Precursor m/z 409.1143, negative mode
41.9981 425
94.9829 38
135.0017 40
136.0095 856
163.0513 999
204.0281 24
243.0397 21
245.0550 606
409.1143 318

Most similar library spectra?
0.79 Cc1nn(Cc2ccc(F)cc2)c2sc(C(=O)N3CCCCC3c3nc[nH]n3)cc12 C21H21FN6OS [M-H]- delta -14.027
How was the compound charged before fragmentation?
[M-H]-
What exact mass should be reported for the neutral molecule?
410.1213
Molecular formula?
C21H19FN4O2S
Deduced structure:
c1cc(F)ccc1Cn1nc(C)c2cc(C(=O)NCCc3ccc(=O)[nH]c3)sc21
MS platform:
Orbitrap ID-X
Which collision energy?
stepped or merged NCE 20/30/60
